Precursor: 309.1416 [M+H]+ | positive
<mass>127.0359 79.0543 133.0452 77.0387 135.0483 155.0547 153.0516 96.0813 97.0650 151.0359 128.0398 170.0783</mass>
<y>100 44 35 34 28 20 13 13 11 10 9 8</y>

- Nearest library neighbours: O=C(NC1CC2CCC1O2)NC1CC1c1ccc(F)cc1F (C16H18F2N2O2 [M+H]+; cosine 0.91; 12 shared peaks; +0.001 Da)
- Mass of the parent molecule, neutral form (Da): 308.1336
- Candidate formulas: C18H22ClFO (0.0 ppm), C11H24N4O2S2 (+0.8 ppm), C16H18F2N2O2 (+2.2 ppm), C11H16F4N6 (-9.5 ppm); 32 CHNOPSFCl formulas within 10 ppm
- Which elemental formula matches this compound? C16H18F2N2O2
- Major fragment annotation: 133.0452 C9H6F+; 127.0359 C7H5F2+; 79.0543 C6H7+
- Which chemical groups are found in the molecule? urea; benzene ring; aryl fluoride
- Elucidated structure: O=C(NC1CC2CCC1O2)NC1CC1c1c(F)cccc1F
- Which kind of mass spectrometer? Bruker timsTOF Pro 2
- Energy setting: 60 eV
- CCS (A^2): 166.3
